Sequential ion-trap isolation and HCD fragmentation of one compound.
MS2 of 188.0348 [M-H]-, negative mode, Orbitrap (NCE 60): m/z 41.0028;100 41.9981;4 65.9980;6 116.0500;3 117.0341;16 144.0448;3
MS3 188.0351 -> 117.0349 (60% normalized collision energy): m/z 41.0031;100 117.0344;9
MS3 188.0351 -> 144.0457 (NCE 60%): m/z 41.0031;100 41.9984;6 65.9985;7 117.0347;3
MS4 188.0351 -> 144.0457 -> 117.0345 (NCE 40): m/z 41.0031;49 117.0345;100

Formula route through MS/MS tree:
C10H6NO3- -(CO2)-> C9H6NO- -(CHN)-> C8H5O-
From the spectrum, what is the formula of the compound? C10H7NO3. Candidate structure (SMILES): O=C(O)c1cnc(-c2ccccc2)o1.
